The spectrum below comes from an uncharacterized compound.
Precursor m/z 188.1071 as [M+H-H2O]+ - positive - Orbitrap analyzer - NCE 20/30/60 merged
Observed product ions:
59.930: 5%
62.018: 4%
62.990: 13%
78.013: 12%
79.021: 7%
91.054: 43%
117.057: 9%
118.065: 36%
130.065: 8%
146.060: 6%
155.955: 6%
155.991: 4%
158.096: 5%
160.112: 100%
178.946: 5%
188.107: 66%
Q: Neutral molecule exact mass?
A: 205.1103
Q: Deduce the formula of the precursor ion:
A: C12H14NO+
Q: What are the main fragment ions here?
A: 160.112 C11H14N+, 130.065 C9H8N+, 118.065 C8H8N+, 117.057 C8H7N+, 91.054 C7H7+
Q: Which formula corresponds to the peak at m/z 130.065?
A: C9H8N+
Q: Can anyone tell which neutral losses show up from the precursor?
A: CO (carbon monoxide) to 160.112
Q: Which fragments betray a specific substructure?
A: 91.054 = benzyl/tropylium
Q: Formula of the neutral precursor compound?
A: C12H15NO2
Q: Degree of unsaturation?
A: 6
Q: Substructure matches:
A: carboxylic acid; aniline nitrogen; benzene ring; pyrrolidine
Q: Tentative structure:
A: O=C(O)Cc1ccccc1N1CCCC1
